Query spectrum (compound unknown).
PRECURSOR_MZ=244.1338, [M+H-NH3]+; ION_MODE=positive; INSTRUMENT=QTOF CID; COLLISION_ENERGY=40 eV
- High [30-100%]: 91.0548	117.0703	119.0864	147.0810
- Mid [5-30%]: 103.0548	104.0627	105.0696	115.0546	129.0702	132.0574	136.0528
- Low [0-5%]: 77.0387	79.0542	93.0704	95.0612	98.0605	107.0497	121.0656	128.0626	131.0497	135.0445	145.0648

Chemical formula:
C15H20N2O2
Structure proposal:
Cc1cccc2c1CC(NC(=O)C1CC(N)C1)CO2
